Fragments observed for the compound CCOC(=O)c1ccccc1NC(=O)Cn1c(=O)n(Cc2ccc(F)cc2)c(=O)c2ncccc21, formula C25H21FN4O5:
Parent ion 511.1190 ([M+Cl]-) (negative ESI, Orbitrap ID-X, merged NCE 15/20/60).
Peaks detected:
92.0499|21, 133.0398|10, 136.0396|56, 201.0170|87, 234.0662|10, 270.0674|99
273.0669|9, 276.0641|37, 310.0624|36, 385.1094|12, 429.1000|17, 475.1423|100
